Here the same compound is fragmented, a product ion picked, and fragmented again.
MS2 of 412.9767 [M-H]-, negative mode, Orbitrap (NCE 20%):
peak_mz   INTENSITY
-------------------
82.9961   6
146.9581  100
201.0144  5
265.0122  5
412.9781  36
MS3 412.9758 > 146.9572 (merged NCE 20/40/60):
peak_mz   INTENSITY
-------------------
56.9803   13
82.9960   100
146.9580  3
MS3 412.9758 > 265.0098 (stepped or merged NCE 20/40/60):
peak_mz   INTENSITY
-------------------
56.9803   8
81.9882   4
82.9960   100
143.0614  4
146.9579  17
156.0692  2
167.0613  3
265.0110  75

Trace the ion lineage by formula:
C15H13N2O4S4- -(C11H10N2O2S2)-> C4H3O2S2-
C15H13N2O4S4- -(C4H4O2S2)-> C11H9N2O2S2-
FORMULA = C15H14N2O4S4
SMILES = Cc1cccc(NS(=O)(=O)c2cccs2)c1NS(=O)(=O)c1cccs1
